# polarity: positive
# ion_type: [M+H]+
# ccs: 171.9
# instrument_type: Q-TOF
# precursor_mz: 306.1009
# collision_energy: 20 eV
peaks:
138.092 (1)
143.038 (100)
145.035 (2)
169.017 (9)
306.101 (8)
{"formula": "C15H16ClN3O2", "groups": "alcohol, urea, benzene ring, pyridine, aryl chloride", "smiles": "Cc1nccc(NC(=O)NC(CO)c2ccccc2)c1Cl"}
